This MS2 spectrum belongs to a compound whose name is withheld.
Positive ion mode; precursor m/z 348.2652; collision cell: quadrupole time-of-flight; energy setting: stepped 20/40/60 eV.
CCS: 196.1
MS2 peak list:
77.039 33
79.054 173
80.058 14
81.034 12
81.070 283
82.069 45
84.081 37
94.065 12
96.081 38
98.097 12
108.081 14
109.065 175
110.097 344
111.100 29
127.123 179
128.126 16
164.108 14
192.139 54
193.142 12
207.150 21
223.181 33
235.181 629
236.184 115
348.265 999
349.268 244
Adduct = [M+H]+
Formula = C20H33N3O2
Smiles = C1CC2(C1)CC2C(=O)NCC1CCN(CC(=O)N(C)CC2CC2)CC1
